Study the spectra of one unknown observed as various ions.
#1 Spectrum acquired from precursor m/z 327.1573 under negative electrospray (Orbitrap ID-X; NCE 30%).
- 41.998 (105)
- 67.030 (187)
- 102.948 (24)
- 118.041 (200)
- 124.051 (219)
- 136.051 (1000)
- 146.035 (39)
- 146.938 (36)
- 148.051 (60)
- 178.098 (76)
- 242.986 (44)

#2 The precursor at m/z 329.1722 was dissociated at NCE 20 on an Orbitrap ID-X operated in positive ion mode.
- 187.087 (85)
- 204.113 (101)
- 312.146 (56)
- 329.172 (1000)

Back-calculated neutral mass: 328.1646 from 327.1573 as [M-H]-; 328.1649 from 329.1722 as [M+H]+.
1. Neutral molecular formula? C16H20N6O2
2. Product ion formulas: from the [M-H]- precursor, 148.051 C7H6N3O-, 124.051 C5H6N3O-, 118.041 C6H4N3-, 67.030 C3H3N2-, 41.998 CNO-
3. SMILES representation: CNC(=O)c1ccn(C2CCCN(c3ccncc3C(N)=O)C2)n1
